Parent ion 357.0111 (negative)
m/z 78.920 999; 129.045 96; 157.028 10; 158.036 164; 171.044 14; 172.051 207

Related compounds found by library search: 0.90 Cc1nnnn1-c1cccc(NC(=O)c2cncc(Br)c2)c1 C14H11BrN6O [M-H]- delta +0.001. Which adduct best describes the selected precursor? [M-H]-. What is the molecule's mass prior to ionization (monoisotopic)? 358.0178. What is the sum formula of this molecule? C14H11BrN6O. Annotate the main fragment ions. 78.920 Br-. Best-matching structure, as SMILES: c1c(NC(=O)c2cncc(Br)c2)ccc(C)c1-n1cnnn1. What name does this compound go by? 5-bromo-N-[4-methyl-3-(1H-1,2,3,4-tetrazol-1-yl)phenyl]pyridine-3-carboxamide. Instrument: Bruker timsTOF Pro 2. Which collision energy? 60 eV. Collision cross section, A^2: 175.5.
